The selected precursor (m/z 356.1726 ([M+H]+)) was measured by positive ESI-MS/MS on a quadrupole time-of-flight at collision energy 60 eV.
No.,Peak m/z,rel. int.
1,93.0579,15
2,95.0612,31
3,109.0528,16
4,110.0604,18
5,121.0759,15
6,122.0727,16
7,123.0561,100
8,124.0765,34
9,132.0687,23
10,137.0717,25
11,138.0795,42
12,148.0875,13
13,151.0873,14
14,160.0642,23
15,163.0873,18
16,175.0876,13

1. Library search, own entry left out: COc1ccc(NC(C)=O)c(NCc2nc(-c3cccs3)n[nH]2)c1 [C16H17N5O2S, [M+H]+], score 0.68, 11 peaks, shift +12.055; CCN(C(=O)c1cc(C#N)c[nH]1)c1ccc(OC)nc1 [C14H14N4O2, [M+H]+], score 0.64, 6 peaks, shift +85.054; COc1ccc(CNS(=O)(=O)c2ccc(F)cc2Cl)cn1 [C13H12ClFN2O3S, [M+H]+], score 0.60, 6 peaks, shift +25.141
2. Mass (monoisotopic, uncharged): 355.1644
3. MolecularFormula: C18H21N5O3
4. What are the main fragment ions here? 163.0873 C9H11N2O+; 137.0717 C7H9N2O+; 132.0687 C8H8N2+; 124.0765 C7H10NO+; 122.0727 C6H8N3+; 121.0759 C7H9N2+; 95.0612 C5H7N2+; 93.0579 C6H7N+
5. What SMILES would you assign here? COc1ccc(NC(C)=O)c(NCc2cc(-c3cnn(C)c3C)no2)c1
